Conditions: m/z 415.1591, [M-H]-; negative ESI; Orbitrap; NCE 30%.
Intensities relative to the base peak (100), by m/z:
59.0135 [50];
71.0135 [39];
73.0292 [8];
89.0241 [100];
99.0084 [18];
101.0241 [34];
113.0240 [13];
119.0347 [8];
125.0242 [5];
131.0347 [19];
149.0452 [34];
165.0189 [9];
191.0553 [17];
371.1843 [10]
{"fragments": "191.0553 C7H11O6-, 149.0452 C5H9O5-, 131.0347 C5H7O4-, 101.0241 C4H5O3-, 99.0084 C4H3O3-, 89.0241 C3H5O3-, 71.0135 C3H3O2-, 59.0135 C2H3O2-", "formula": "C19H28O10", "rdbe": "6", "class": "Organic oxygen compounds > Organooxygen compounds > Carbohydrates and carbohydrate conjugates", "np_class": "Shikimates and Phenylpropanoids / Phenylethanoids (C6-C2) / Phenylethanoids", "groups": "alcohol, glycoside, benzene ring", "smiles": "OCC1(O)COC(OCC2OC(OCCc3ccccc3)C(O)C(O)C2O)C1O", "name": "Icariside D1", "reported_from": "Atractylodes lancea, Atractylodes japonica, Helichrysum arenarium"}
